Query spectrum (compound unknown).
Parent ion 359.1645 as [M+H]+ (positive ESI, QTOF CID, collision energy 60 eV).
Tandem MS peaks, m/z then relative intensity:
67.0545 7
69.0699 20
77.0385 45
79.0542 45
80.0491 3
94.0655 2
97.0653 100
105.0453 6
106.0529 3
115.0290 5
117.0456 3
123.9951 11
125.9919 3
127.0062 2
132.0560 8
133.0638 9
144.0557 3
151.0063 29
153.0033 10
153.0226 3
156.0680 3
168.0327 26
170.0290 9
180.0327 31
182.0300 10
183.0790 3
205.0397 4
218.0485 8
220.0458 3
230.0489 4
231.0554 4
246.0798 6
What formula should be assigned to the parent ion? C19H24ClN4O+. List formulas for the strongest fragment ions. 180.0327 C8H7ClN3+; 151.0063 C7H4ClN2+; 97.0653 C6H9O+; 79.0542 C6H7+; 77.0385 C6H5+. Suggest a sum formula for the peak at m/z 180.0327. C8H7ClN3+. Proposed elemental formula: C19H23ClN4O. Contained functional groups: amide, aniline nitrogen, nitrile, pyridine, pyrrolidine, aryl chloride. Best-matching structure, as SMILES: Cc1nc(N2CC3CC(NC(=O)C4CC4(C)C)C3C2)c(Cl)cc1C#N.
